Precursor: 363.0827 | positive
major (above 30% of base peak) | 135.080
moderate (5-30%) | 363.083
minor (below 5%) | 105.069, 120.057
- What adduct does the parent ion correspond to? [M+H]+
- Which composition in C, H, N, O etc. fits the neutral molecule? C17H18N2O3S2
- Contained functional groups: sulfone, methoxy, benzene ring, thiazole
- SMILES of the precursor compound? COc1ccc(CCNc2nc3c(S(C)(=O)=O)cccc3s2)cc1
- Instrument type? Orbitrap ID-X
- Which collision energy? NCE 30
